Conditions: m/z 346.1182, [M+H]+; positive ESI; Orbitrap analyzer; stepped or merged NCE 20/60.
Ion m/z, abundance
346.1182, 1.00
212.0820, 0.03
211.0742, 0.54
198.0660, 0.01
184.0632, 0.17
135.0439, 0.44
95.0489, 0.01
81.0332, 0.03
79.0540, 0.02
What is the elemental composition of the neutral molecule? C20H15N3O3
What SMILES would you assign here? c1cnc2nc(-c3ccc(NCc4ccc5c(c4)OCO5)cc3)oc2c1
